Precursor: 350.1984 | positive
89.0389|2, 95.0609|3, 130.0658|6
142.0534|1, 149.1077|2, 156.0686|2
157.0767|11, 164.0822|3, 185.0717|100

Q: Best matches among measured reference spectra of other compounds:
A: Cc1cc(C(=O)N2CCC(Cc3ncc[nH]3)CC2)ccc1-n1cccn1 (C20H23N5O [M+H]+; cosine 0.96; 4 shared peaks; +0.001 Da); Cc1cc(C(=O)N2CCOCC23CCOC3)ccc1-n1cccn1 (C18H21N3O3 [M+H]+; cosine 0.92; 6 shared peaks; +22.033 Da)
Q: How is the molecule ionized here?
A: [M+H]+
Q: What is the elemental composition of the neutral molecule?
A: C20H23N5O
Q: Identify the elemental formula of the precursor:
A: C20H24N5O+
Q: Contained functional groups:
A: amide, benzene ring, piperidine, pyrazole
Q: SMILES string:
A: c1cnn(-c2ccc(C(=O)N3CCC(c4c[nH]nc4C)CC3)cc2C)c1
Q: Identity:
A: 4-(3-methyl-1H-pyrazol-4-yl)-1-[3-methyl-4-(1H-pyrazol-1-yl)benzoyl]piperidine
Q: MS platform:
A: Bruker timsTOF Pro 2
Q: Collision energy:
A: 40 eV
Q: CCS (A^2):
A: 195.1
